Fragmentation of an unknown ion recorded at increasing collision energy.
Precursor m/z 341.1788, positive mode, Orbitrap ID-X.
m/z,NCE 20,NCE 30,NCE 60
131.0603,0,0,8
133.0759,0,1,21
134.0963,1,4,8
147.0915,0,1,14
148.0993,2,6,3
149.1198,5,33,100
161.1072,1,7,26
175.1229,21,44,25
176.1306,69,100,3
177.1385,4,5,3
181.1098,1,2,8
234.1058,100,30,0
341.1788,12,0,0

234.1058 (C12H16N3S+) rules the low-energy spectrum, and 149.1198 (C10H15N+) rules the high-energy one.
adduct	[M+H]+
fragments	234.1058 C12H16N3S+; 176.1306 C11H16N2+; 175.1229 C11H15N2+; 161.1072 C10H13N2+; 149.1198 C10H15N+; 147.0915 C9H11N2+
formula	C19H24N4S
smiles	CCN(CC)c1ccc(C=NNC(=S)NCc2ccccc2)cc1
